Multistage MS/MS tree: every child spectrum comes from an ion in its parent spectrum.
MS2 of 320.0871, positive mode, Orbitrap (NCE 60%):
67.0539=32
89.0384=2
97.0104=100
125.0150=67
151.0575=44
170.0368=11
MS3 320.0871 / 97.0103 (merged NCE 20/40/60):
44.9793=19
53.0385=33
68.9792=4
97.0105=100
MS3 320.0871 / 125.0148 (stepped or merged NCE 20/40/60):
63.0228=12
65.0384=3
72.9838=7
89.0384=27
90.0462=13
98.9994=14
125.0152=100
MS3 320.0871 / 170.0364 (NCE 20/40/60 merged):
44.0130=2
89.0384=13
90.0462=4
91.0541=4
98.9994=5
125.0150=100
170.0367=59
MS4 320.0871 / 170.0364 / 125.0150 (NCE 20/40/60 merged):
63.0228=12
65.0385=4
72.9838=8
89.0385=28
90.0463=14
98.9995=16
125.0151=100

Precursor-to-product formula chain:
C17H19ClNOS+, minus C12H14ClNO gives C5H5S+
C17H19ClNOS+, minus C10H13NOS gives C7H6Cl+
C17H19ClNOS+, minus C9H10S gives C8H9ClNO+, minus CH3NO gives C7H6Cl+
{"adduct": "[M+H]+", "formula": "C17H18ClNOS", "smiles": "O=C(Cc1ccccc1Cl)NC1(c2cccs2)CCCC1"}
